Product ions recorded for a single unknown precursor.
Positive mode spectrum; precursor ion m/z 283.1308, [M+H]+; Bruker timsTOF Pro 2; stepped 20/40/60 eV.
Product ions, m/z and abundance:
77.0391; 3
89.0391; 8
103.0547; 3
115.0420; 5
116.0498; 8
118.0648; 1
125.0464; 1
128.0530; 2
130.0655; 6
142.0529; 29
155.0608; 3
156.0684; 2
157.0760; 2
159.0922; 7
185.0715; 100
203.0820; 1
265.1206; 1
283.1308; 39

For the [M+H]+ case the neutral comes to 283.1308 - 1.0073 = 282.1235 Da.
Neutral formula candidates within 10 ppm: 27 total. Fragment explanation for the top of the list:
C11H15FN6O2 -1.9 ppm, 41%
C14H14N6O +2.2 ppm, 97%
C12H19N4O2P -3.7 ppm, 40%
C9H20FN4O3P -7.7 ppm, 70%
Top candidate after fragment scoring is C14H14N6O at +2.2 ppm with RDBE 11.
Interpreting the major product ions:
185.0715 C11H9N2O+, loss of C3H6N4
159.0922 C10H11N2+, loss of C4H4N4O
142.0529 C9H6N2+, loss of C5H9N4O
77.0391 C6H5+, loss of C8H10N6O; phenyl
Possible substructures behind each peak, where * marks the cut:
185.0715 *C(=O)c1cc(C)n(-c2ccccc2)n1
159.0922 *c1cc(C)n(-c2ccccc2)n1
142.0529 *c1cc(*)n(-c2ccccc2)n1
77.0391 *c1ccccc1
The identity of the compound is Cc1cc(C(=O)Nc2nncn2C)nn1-c1ccccc1, formula C14H14N6O.
